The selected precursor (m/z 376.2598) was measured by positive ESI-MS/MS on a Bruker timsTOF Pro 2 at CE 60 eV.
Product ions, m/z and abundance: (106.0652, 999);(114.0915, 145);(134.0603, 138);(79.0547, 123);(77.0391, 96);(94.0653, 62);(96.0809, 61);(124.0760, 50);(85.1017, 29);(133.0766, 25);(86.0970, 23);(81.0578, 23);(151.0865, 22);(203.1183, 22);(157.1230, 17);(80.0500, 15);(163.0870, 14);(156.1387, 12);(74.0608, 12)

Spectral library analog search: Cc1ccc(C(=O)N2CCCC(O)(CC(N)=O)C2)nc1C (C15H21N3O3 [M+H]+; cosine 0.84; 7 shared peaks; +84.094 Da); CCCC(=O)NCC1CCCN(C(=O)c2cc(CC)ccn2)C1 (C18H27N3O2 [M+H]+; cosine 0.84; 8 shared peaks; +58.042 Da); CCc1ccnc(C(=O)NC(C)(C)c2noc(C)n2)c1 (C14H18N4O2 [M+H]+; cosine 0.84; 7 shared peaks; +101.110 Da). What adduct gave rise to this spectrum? [M+H]+. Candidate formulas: C21H33N3O3 (+0.9 ppm), C19H35F2N3S (+1.5 ppm), C15H34N7O2P (+3.6 ppm), C14H30FN9O2 (+5.0 ppm), C18H37N3O3S (-8.1 ppm); 21 CHNOPSFCl formulas within 10 ppm. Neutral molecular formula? C21H33N3O3. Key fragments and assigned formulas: 134.0603 C8H8NO+; 114.0915 C6H12NO+; 106.0652 C7H8N+. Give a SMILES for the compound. CCCC(CC)C(=O)N1CCOC(C)(CNC(=O)c2ccc(C)c(C)n2)C1.
